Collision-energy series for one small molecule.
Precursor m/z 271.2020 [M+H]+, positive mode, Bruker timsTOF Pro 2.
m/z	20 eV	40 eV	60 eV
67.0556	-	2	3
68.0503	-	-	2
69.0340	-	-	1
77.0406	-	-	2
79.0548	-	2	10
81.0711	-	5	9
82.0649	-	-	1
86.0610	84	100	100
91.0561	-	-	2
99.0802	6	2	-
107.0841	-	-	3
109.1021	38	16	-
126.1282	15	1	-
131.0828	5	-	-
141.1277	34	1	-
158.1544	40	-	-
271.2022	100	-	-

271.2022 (C14H27N2O3+) rules the low-energy spectrum, and 86.0610 (C4H8NO+) rules the high-energy one.
1. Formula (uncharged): C14H26N2O3
2. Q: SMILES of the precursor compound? CCC1(CC)C(NC(=O)C2COCCN2)CC1OC
3. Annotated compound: N-(2,2-diethyl-3-methoxycyclobutyl)morpholine-3-carboxamide
